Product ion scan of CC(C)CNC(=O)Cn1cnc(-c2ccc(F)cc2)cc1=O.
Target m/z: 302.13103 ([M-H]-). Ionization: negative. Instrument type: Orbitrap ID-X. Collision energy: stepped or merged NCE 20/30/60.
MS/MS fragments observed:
41.99799 25 / 161.05116 4 / 189.04533 4 / 203.06210 100 / 221.07364 10 / 302.13199 6
